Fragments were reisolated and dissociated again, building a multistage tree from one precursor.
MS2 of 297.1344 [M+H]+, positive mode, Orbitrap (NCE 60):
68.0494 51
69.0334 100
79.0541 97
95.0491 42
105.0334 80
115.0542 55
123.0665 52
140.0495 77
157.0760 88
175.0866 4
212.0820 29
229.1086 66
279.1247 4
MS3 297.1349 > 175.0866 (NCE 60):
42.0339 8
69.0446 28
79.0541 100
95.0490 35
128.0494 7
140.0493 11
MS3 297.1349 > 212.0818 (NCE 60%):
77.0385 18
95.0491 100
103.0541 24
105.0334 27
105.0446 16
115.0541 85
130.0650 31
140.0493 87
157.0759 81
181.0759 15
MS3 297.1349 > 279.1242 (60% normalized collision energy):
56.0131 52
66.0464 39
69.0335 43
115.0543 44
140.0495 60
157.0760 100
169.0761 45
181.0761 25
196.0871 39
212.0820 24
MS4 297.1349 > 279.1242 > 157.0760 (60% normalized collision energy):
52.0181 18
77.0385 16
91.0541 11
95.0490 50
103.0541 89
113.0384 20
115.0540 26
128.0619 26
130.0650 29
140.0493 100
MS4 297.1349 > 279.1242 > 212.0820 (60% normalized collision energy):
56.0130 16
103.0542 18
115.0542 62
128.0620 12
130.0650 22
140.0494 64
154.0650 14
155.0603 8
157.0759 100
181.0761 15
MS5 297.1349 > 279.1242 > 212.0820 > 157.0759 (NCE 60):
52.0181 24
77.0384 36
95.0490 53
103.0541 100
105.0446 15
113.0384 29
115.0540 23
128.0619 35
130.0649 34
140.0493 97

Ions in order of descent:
C16H17N4O2+ -(C6H6N2O)-> C10H11N2O+
C16H17N4O2+ -(H2O)-> C16H15N4O+ -(C6H6N2O)-> C10H9N2+
FORMULA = C16H16N4O2
SMILES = OC(c1ccccc1)c1cnn(Cc2noc(C3CC3)n2)c1
